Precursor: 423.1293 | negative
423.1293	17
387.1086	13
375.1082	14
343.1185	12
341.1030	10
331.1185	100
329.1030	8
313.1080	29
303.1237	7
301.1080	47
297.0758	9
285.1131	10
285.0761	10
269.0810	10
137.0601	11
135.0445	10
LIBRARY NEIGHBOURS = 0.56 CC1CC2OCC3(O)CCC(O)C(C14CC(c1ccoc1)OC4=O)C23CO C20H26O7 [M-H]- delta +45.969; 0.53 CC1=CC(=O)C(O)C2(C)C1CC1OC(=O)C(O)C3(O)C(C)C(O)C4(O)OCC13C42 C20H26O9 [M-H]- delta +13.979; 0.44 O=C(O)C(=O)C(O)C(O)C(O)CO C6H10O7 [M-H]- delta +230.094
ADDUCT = [M-H]-
FORMULA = C20H24O10
FRAGMENTS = 387.1086 C20H19O8-, 375.1082 C19H19O8-, 331.1185 C18H19O6-, 313.1080 C18H17O5-, 301.1080 C17H17O5-
CLASS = Lipids and lipid-like molecules > Prenol lipids
NP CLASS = Terpenoids / Triterpenoids
NAME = Pasakbumin b
SMILES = CC1=CC(=O)C(O)C2(C)C1CC1OC(=O)C(O)C3(O)C4(CO4)C(O)C4(O)OCC13C42
INSTRUMENT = Orbitrap ID-X
COLLISION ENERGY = NCE 15/20/60 merged
